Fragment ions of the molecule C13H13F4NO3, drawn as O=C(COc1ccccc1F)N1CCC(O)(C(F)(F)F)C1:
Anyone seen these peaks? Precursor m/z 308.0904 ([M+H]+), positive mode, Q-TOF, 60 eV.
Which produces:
75.0234	5	C6H3+
77.0389	21	C6H5+
80.0498	4	C5H6N+
86.0606	100	C4H8NO+
91.0362	8	C4H5F2+
95.0295	34	C6H4F+
97.0458	15
116.0314	12
118.0470	18	C5H6F2N+
125.0401	7	C7H6FO+
127.0246	5	C3H4F3NO+
128.0711	24	C6H10NO2+
130.0460	5	C6H6F2N+
136.0373	20	C5H5F3N+
138.0532	29	C5H7F3N+
140.0320	3	C4H5F3NO+
150.0534	26	C6H7F3N+
154.0483	4	C5H7F3NO+
168.0642	31	C6H9F3NO+
180.0634	48	C7H9F3NO+
